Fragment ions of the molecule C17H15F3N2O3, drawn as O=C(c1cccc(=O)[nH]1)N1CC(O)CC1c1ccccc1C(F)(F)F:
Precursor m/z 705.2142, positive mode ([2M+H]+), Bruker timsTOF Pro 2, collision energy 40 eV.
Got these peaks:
above 30% of base peak: m/z 335.1003 [C17H14F3N2O2+], 353.1111 [C17H16F3N2O3+]
5-30%: m/z 149.0346 [C7H5N2O2+], 315.0935 [C17H13F2N2O2+]
below 5%: m/z 122.0221, 139.0491 [C6H7N2O2+], 151.0506 [C7H7N2O2+], 163.0501 [C8H7N2O2+], 192.0818 [C11H11FNO+], 248.0713, 295.0882 [C17H12FN2O2+]
